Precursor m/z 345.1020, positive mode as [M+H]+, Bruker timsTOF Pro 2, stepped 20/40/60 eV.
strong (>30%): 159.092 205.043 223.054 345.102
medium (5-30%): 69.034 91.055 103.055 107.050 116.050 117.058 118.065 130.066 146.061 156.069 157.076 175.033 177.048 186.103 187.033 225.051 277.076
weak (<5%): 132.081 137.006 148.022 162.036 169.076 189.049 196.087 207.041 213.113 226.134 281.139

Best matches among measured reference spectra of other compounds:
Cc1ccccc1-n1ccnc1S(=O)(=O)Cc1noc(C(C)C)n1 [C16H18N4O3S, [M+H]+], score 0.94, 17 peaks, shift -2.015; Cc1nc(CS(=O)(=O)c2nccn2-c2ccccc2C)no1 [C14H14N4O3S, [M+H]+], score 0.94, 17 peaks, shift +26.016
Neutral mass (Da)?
344.0943
Candidate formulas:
C16H16N4O3S (+1.2 ppm), C12H15F2N6O2P (-4.3 ppm), C10H18F2N4O5S (-5.4 ppm); 94 CHNOPSFCl formulas within 10 ppm
Best-fit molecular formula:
C16H16N4O3S
Give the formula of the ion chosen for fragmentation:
C16H17N4O3S+
In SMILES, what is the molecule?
Cc1ccccc1-n1ccnc1S(=O)(=O)Cc1noc(C2CC2)n1
